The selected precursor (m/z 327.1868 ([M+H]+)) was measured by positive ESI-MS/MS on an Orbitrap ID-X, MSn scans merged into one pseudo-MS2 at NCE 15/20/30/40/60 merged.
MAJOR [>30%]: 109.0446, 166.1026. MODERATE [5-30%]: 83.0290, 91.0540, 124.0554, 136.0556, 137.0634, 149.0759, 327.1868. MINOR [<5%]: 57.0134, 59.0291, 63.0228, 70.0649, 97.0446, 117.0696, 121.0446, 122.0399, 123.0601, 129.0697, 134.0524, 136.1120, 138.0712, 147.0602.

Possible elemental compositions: C20H23FN2O (+0.3 ppm), C12H25ClF2N6 (-0.6 ppm), C22H27Cl (-1.9 ppm), C12H27FN4O3S (+2.2 ppm); 15 CHNOPSFCl formulas within 5 ppm. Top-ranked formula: C20H23FN2O. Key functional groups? urea, benzene ring, aryl fluoride. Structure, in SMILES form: O=C(NCCCc1ccccc1)NCC1(c2ccc(F)cc2)CC1.
